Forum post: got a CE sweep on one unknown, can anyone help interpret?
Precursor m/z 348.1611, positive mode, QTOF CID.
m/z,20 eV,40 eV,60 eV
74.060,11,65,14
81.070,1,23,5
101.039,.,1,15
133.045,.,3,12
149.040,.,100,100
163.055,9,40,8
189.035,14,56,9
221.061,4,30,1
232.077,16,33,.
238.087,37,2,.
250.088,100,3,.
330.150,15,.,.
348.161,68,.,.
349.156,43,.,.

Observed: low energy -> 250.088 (C13H13FNO3+) base peak; high energy -> 149.040 (C9H6FO+) base peak.
Adduct: [M+H]+
Fragments: 330.150 C19H21FNO3+; 250.088 C13H13FNO3+; 238.087 C12H13FNO3+; 232.077 C13H11FNO2+; 221.061 C12H10FO3+; 189.035 C11H6FO2+; 149.040 C9H6FO+; 133.045 C9H6F+
Formula: C19H22FNO4
Smiles: O=C(Cc1coc2cc(F)ccc12)N1CCOC2(CCOCC2)CC1
